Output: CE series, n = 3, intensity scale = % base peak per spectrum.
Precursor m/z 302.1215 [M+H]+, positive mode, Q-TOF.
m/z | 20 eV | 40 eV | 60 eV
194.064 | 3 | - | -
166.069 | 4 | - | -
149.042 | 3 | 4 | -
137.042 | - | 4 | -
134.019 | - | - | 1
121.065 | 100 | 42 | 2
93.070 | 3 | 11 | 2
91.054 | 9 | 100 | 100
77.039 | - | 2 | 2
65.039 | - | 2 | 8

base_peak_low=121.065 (C8H9O+); base_peak_high=91.054 (C7H7+)
FORMULA	C17H19NO2S
NAME	N-(2-methoxybenzyl)-2-[(4-methylphenyl)sulfanyl]acetamide
SMILES	COc1ccccc1CNC(=O)CSc1ccc(C)cc1
